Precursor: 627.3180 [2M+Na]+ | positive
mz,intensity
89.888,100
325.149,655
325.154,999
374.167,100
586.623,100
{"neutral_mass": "302.1630", "formula": "C17H22N2O3", "instrument": "Bruker timsTOF Pro 2", "collision_energy": "60 eV", "ccs": "239.4"}
